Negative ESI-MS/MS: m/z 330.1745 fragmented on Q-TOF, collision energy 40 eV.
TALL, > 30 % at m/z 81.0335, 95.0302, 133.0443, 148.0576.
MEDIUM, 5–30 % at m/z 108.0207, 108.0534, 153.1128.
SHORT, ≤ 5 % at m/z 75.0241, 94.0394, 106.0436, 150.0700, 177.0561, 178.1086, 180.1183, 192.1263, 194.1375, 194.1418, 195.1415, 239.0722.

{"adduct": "[M-H]-", "formula": "C17H22FN5O", "smiles": "CN(C)CCn1cc(NC(=O)NC2CCc3cc(F)ccc32)cn1"}
